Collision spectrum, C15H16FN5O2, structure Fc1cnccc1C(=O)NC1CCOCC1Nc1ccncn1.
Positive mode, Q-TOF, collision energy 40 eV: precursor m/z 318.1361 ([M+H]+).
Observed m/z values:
**+++ (above 30% of base peak)** 178.098 124.020 108.056 96.056 83.050
**++ (5-30%)** 318.136 150.067 148.088
Ion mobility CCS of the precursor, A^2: 176.3
